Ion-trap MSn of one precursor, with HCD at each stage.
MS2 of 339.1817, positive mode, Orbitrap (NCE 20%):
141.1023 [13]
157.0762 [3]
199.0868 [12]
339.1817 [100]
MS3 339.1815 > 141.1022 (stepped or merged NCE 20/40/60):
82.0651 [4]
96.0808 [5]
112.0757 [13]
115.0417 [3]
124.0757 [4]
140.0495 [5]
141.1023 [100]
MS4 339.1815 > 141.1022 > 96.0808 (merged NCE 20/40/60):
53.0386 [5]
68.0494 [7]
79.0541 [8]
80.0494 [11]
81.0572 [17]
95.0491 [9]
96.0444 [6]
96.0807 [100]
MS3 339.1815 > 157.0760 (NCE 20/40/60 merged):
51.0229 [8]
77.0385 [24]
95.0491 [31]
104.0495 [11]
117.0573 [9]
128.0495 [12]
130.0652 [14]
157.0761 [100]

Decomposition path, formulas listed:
C19H23N4O2+ -(C12H10N2O)-> C7H13N2O+ -(CH3NO)-> C6H10N+
C19H23N4O2+ -(C9H14N2O2)-> C10H9N2+
Precursor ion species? [M+H]+. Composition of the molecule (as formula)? C19H22N4O2. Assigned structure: O=C1CC2(CCN(C(=O)CCc3cnn(-c4ccccc4)c3)C2)CN1.
